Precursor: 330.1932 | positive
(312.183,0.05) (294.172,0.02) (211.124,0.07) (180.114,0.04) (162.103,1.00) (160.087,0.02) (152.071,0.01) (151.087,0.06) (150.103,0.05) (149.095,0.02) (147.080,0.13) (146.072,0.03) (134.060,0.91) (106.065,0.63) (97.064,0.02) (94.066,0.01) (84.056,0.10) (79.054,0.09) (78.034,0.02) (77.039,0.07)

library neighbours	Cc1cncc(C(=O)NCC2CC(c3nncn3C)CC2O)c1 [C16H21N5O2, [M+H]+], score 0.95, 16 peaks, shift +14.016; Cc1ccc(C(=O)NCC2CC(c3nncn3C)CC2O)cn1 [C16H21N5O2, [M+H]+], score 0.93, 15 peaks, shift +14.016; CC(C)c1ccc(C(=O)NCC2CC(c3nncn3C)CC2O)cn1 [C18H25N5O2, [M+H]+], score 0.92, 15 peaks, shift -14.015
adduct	[M+H]+
formula	C17H23N5O2
fragments	162.103 C9H12N3+, 134.060 C8H8NO+, 106.065 C7H8N+
name	5-ethyl-N-{[(1R,2R,4S)-2-hydroxy-4-(4-methyl-4H-1,2,4-triazol-3-yl)cyclopentyl]methyl}pyridine-3-carboxamide
smiles	CCc1cncc(C(=O)NCC2CC(c3nncn3C)CC2O)c1
instrument	Bruker timsTOF Pro 2
collision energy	40 eV
ccs	184.5
